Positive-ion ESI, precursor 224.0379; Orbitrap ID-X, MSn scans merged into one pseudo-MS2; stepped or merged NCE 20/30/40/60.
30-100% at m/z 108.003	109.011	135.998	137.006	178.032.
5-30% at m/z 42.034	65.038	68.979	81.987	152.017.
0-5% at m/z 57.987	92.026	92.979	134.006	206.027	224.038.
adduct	[M+H]+
formula	C10H9NO3S
fragments	178.032 C9H8NOS+; 152.017 C7H6NOS+
neutral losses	CH2O2 (formic acid (or H2O + CO)) to 178.032
smiles	CC(C(=O)O)n1sc2ccccc2c1=O
